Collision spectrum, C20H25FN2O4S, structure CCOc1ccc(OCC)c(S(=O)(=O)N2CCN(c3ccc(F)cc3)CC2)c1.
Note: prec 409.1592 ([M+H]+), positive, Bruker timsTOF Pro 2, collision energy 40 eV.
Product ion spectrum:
Major (above 30% of base peak): m/z 138.072 [C8H9FN+]
Moderate (5-30%): m/z 180.106
Minor (below 5%): m/z 179.098 [C10H12FN2+]
Ion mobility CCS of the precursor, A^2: 195.8
